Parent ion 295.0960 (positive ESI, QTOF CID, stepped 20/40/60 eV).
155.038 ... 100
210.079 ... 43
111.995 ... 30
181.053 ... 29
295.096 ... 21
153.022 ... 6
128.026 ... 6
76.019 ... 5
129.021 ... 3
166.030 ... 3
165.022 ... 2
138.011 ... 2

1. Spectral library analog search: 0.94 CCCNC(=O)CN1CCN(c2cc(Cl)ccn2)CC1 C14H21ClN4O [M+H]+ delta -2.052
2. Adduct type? [M+H-NH3]+
3. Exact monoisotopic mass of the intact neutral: 311.1149
4. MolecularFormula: C13H18ClN5O2
5. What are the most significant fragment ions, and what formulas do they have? 210.079 C10H13ClN3+, 181.053 C9H10ClN2+, 155.038 C7H8ClN2+, 153.022 C7H6ClN2+, 111.995 C5H3ClN+
6. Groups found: amide, imide, tertiary amine, urea, pyridine, piperazine, aryl chloride
7. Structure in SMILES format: NC(=O)NC(=O)CCN1CCN(c2cc(Cl)ccn2)CC1
